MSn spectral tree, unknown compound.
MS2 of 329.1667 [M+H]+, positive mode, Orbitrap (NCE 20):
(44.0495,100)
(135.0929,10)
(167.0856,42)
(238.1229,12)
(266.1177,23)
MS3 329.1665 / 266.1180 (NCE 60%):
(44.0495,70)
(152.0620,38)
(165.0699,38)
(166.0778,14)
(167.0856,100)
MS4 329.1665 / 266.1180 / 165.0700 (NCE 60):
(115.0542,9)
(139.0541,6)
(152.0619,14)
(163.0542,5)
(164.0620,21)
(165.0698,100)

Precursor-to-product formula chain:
C19H22FN2O2+, minus C2H6FN gives C17H16NO2+, minus C4H7NO2 gives C13H9+
Which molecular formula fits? C19H21FN2O2
Candidate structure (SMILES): CC(NC(=O)C(c1ccccc1)c1ccccc1)C(=O)NCCF
